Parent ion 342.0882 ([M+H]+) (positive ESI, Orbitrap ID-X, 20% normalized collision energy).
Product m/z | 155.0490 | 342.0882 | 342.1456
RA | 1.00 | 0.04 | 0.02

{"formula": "C19H16ClNO3", "fragments": "155.0490 C11H7O+", "groups": "amide; methoxy; benzene ring; aryl chloride", "smiles": "COc1cc(OC)c(NC(=O)c2cccc3ccccc23)cc1Cl"}
